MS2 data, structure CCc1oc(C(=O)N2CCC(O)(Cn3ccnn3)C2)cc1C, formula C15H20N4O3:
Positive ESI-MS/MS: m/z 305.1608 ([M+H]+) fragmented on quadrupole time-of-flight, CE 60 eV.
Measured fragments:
dominant [> 30 %]: 79.055 / 81.070 / 137.060 | intermediate [5–30 %]: 66.047 / 77.039 / 94.042 / 122.037 | minor [≤ 5 %]: 65.039 / 82.066
CCS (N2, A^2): 172.8
